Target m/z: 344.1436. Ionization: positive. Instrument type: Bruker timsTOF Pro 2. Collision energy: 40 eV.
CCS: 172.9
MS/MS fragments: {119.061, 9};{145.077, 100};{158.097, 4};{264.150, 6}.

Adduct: [M+H]+
Formula: C18H21N3O2S
Rdbe: 10
Smiles: Cc1ccc2nc(CNc3cccc(CS(C)(=O)=O)c3C)cn2c1
